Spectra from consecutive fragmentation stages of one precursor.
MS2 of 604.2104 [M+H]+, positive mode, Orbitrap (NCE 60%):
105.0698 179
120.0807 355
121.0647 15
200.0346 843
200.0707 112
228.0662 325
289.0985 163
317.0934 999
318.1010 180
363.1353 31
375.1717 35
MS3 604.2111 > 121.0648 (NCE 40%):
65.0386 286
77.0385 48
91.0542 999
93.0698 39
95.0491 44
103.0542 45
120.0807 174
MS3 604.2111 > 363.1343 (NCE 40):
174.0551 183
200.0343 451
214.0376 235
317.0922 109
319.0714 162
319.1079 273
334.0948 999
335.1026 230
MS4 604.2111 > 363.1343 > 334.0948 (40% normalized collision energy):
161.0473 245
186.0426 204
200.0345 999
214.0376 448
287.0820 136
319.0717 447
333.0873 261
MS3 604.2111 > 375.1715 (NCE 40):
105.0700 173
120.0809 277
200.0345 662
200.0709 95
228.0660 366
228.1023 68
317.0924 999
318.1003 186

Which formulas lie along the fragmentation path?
C32H34N3O7S+ -(C24H25N3O6S)-> C8H9O+
C32H34N3O7S+ -(C9H11NO4S)-> C23H23N2O3+
formula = C32H33N3O7S
class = Organoheterocyclic compounds > Quinolines and derivatives > Pyrroloquinolines
smiles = CCOc1c2c(c(OCC)c3ncccc13)CN(c1ccc(CS(=O)(=O)NC(=O)Cc3ccccc3OC)cc1C)C2=O
